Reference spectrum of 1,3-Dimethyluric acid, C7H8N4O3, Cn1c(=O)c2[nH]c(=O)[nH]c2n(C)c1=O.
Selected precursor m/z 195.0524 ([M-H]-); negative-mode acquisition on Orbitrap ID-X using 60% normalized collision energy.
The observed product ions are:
mz[41.9981]=100 <CNO->
mz[55.0297]=4
mz[68.0011]=4
mz[83.0246]=15
mz[94.0043]=7
mz[110.0355]=50
mz[111.0195]=9
mz[121.9992]=3
mz[123.0070]=8
mz[137.0226]=54
mz[138.0305]=6
mz[180.0282]=15 <C6H4N4O3->
